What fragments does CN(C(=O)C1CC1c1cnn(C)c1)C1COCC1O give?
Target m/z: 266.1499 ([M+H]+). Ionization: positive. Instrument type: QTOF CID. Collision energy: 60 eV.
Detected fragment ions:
80.0493(100)[C5H6N+] 92.0494(18)[C6H6N+] 93.0583(31)[C6H7N+] 94.0650(87)[C6H8N+] 105.0446(67)[C6H5N2+] 107.0631(24) 119.0604(24)[C7H7N2+] 121.0764(76)[C7H9N2+]
Collision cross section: 170.0
